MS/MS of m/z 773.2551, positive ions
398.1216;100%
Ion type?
[2M+Na]+
Determine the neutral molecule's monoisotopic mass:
375.1331
What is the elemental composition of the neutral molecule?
C20H17N5O3
Main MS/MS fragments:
398.1216 C20H17N5NaO3+
Instrument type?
Bruker timsTOF Pro 2
Collision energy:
20 eV
CCS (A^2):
281.0
